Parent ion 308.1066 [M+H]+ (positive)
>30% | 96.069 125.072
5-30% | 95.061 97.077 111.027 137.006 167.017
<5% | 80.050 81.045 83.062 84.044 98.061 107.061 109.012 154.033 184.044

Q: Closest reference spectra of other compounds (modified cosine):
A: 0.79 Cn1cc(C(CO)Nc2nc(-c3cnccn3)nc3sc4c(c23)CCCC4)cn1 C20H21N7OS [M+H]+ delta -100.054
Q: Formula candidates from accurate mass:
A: C14H17N3O3S (+0.9 ppm), C9H18ClN7OS (+3.6 ppm), C13H20Cl2FN3 (-8.2 ppm), C11H19Cl2N5O (+8.7 ppm), C16H15F2NO3 (-8.7 ppm); 46 CHNOPSFCl formulas within 10 ppm
Q: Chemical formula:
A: C14H17N3O3S
Q: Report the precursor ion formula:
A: C14H18N3O3S+
Q: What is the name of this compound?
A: N-[2-hydroxy-1-(1-methyl-1H-pyrazol-4-yl)ethyl]-4H,6H,7H-thieno[3,2-c]pyran-2-carboxamide
Q: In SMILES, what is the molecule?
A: Cn1cc(C(CO)NC(=O)c2cc3c(s2)CCOC3)cn1
Q: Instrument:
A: Bruker timsTOF Pro 2
Q: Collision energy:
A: 40 eV
Q: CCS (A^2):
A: 180.7
